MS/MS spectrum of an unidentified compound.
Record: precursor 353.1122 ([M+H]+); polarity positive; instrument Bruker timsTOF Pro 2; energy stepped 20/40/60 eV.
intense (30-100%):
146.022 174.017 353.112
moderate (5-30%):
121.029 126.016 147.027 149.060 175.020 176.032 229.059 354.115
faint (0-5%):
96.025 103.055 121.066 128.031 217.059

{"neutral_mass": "352.1035", "precursor_ion": "C17H16F3N2O3+", "fragments": "229.059 C10H8F3N2O+; 217.059 C9H8F3N2O+; 176.032 C7H5F3NO+; 174.017 C7H3F3NO+; 146.022 C6H3F3N+", "formula": "C17H15F3N2O3", "rdbe": "10", "groups": "amide; benzene ring; pyridine; trifluoromethyl", "smiles": "CN(CC1COc2ccccc2O1)C(=O)c1ccc(C(F)(F)F)nc1"}
